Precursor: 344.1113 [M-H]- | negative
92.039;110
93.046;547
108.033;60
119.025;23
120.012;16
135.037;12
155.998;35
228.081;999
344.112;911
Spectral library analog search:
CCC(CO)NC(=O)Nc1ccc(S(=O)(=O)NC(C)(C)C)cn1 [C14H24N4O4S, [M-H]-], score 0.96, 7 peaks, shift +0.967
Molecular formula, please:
C14H23N3O3S2
Translate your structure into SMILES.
CCC(SC)C(=O)Nc1ccc(S(=O)(=O)NC(C)(C)C)cn1
Compound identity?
N-[5-(tert-butylsulfamoyl)pyridin-2-yl]-2-(methylsulfanyl)butanamide
Instrument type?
Bruker timsTOF Pro 2
Energy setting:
20/40/60 eV combined
Collision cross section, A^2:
186.2
